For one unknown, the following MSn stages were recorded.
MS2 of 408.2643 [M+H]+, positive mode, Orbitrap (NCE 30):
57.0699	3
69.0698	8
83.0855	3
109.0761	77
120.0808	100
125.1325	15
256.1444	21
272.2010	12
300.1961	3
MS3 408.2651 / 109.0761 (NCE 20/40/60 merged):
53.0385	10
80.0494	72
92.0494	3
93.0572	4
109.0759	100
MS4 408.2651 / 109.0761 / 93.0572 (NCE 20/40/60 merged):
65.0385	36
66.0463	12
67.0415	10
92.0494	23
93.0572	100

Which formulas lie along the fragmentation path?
C25H34N3O2+, minus C19H25NO2 gives C6H9N2+, minus H2N gives C6H7N+
FORMULA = C25H33N3O2
CLASS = Organic acids and derivatives / Carboxylic acids and derivatives
SMILES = CC(C)C1CCC(C(=O)NC(Cc2ccccc2)C(=O)NCc2cccnc2)CC1
